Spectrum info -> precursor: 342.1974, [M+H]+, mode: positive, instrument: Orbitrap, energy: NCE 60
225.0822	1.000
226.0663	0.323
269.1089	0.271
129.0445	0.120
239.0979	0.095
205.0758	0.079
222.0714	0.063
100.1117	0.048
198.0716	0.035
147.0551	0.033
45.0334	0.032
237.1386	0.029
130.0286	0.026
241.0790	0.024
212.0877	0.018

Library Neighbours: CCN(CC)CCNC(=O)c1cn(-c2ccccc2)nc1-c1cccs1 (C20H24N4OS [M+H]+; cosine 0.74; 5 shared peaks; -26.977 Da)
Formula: C20H24FN3O
Fragments: 269.1089 C16H14FN2O+, 239.0979 C15H12FN2+, 226.0663 C14H9FNO+, 225.0822 C14H10FN2+, 129.0445 C8H5N2+
Smiles: CCN(CC)CCN1C(=O)c2ccccc2NC1c1cccc(F)c1
